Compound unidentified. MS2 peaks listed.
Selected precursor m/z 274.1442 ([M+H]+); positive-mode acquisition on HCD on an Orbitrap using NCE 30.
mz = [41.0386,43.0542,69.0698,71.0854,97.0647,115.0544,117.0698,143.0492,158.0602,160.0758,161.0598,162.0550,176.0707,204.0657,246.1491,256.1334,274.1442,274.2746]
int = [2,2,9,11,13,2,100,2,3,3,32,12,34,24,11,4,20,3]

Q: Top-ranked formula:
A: C16H19NO3
Q: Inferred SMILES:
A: CCC1(C(=O)N2CCc3c(cccc3C(=O)O)C2)CC1
